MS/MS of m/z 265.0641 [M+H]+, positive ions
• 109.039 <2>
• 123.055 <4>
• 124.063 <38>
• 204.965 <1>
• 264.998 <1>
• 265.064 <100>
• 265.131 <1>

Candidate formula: C12H12N2O3S. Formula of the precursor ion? C12H13N2O3S+. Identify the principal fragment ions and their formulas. 124.063 C6H8N2O+; 123.055 C6H7N2O+. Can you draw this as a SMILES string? COc1ccc(NS(=O)(=O)c2ccccc2)cn1. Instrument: Orbitrap ID-X. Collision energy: NCE 20%.
